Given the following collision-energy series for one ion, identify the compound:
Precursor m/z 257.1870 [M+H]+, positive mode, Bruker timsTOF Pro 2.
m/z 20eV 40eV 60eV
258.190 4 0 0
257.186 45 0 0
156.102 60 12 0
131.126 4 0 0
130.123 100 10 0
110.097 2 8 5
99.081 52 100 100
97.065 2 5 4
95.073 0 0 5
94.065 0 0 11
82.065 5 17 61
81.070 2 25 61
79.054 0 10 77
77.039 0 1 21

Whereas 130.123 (C7H16NO+) is the most intense fragment under gentle conditions, 99.081 (C6H11O+) prevails under harsh ones.
Formula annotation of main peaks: 156.102 C8H14NO2+, 130.123 C7H16NO+, 99.081 C6H11O+, 94.065 C6H8N+, 82.065 C5H8N+, 81.070 C6H9+, 79.054 C6H7+. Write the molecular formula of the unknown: C13H24N2O3. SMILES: CN(CC1CCOCC1)C(=O)NC1CCOCC1. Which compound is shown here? 3-methyl-1-(oxan-4-yl)-3-[(oxan-4-yl)methyl]urea.
